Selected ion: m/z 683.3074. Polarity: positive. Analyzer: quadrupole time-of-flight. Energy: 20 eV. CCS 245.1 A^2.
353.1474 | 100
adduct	[2M+Na]+
neutral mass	330.1580
formula	C18H22N2O4
rdbe	9
